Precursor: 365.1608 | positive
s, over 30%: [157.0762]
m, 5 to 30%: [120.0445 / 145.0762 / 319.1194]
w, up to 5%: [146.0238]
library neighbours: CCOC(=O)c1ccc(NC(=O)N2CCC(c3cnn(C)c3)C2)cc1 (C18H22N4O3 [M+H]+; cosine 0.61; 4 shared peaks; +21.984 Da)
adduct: [M+H]+
neutral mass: 364.1535
formula: C20H20N4O3
groups: ester, urea, benzene ring, pyrazole
smiles: CCOC(=O)c1ccc(NC(=O)NCc2ccc(-n3cccn3)cc2)cc1
instrument: Orbitrap ID-X
collision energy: 30% (normalized)
